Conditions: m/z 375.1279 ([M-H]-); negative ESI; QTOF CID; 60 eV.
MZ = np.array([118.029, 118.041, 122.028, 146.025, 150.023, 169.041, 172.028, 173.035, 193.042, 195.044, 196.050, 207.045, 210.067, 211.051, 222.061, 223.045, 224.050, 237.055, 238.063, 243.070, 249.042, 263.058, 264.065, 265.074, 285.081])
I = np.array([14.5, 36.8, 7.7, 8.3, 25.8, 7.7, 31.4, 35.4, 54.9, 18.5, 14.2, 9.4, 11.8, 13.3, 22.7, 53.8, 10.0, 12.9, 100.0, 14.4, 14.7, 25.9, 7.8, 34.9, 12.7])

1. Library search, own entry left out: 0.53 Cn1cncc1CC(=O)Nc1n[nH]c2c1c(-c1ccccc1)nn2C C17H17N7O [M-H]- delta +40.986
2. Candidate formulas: C18H18F2N4O3 (+1.3 ppm), C15H25ClF4N2S (-3.0 ppm), C13H24F3N2O5P (-6.2 ppm), C18H23F3O3S (+8.4 ppm); 113 CHNOPSFCl formulas within 10 ppm
3. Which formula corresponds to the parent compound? C18H18F2N4O3
4. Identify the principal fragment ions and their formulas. 193.042 C9H6FN2O2-, 173.035 C9H5N2O2-, 118.041 C6H4N3-
5. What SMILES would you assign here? CC(=O)Nc1cc(NC(=O)c2ccnc(NC(=O)C(C)C)c2)c(F)cc1F
6. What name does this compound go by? N-(5-acetamido-2,4-difluorophenyl)-2-(2-methylpropanamido)pyridine-4-carboxamide
